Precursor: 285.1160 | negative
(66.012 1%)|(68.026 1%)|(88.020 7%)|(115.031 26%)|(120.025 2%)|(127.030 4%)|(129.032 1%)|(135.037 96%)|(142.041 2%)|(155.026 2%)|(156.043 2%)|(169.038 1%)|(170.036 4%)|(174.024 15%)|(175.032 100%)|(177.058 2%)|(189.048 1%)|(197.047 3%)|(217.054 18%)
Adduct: [M-H]-
Formula: C15H15FN4O
Precursor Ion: C15H14FN4O-
Fragments: 217.054 C10H6FN4O-, 170.036 C9H4N3O-, 127.030 C8H3N2-
Smiles: O=C(CC1C=CCC1)Nc1ccc(-n2cncn2)c(F)c1
Instrument: Bruker timsTOF Pro 2
Collision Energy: 60 eV
Ccs: 169.3
